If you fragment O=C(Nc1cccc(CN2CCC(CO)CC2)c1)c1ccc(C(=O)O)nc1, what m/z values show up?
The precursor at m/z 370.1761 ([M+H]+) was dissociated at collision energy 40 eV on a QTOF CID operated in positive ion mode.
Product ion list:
strong (>30%): 184.0759 211.0870
medium (5-30%): 106.0287 114.0917 132.0443 156.0813 166.0648 183.0680 183.0923 193.0767 209.0714
weak (<5%): 167.0723 182.0599 196.0630 210.0780 308.1781
CCS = 194.1
